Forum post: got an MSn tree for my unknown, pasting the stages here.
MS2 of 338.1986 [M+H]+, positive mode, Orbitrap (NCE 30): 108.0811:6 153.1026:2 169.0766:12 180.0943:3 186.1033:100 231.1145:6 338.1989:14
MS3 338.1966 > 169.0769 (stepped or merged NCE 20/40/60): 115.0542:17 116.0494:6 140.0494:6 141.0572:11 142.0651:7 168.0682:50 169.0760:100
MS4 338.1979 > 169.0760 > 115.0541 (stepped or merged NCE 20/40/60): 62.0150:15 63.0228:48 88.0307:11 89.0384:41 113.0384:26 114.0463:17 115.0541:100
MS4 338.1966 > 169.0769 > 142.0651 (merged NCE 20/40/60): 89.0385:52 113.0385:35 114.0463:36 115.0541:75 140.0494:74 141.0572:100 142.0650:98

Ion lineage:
C19H24N5O+ -(C8H15N3O)-> C11H9N2+ -(C2H2N2)-> C9H7+
C19H24N5O+ -(C8H15N3O)-> C11H9N2+ -(CHN)-> C10H8N+
FORMULA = C19H23N5O
NAME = 3-(3-{[(6-tert-butylpyridazin-3-yl)oxy]methyl}pyrrolidin-1-yl)pyridine-2-carbonitrile
SMILES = CC(C)(C)c1ccc(OCC2CCN(c3cccnc3C#N)C2)nn1
